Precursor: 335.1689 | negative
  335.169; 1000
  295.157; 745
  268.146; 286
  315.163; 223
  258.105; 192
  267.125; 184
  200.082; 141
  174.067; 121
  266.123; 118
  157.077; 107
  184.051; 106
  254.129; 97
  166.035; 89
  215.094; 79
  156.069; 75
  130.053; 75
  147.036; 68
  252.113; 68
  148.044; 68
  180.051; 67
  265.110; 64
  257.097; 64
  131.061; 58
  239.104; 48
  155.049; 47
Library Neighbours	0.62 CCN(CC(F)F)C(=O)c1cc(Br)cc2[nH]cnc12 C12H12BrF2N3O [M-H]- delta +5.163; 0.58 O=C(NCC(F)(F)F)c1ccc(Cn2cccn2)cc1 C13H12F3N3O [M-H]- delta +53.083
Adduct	[M-H]-
Formula	C17H22F2N4O
Fragments	315.163 C17H20FN4O-, 295.157 C17H19N4O-, 268.146 C16H18N3O-, 267.125 C15H15N4O-, 258.105 C14H13FN3O-, 200.082 C11H10N3O-, 184.051 C10H6N3O-, 174.067 C9H8N3O-
Smiles	c1(C(F)F)nc2c(C(=O)N3CCC(CNCC)CC3)cccc2[nH]1
Instrument	Bruker timsTOF Pro 2
Collision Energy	40 eV
Ccs	181.0
